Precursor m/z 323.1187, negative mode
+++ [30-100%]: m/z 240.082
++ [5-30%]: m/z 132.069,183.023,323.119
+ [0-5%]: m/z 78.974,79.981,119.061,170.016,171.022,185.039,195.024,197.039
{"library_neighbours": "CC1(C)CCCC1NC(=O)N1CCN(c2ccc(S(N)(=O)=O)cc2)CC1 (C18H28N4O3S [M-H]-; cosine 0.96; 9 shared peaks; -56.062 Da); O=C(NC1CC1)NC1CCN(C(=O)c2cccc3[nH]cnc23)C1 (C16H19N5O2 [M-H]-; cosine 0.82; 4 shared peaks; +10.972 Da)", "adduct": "[M-H]-", "formula": "C14H20N4O3S", "fragments": "240.082 C10H14N3O2S-, 183.023 C7H7N2O2S-", "smiles": "NS(=O)(=O)c1ccc(N2CCN(C(=O)NC3CC3)CC2)cc1", "instrument": "Bruker timsTOF Pro 2", "collision_energy": "stepped 20/40/60 eV", "ccs": "192.3"}
